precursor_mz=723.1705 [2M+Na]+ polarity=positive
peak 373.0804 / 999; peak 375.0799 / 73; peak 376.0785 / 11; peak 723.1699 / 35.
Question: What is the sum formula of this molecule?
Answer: C17H16F2N2O2S
Question: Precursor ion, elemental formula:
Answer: C34H32F4N4NaO4S2+
Question: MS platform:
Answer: Bruker timsTOF Pro 2
Question: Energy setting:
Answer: 20 eV
Question: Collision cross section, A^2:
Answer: 239.2
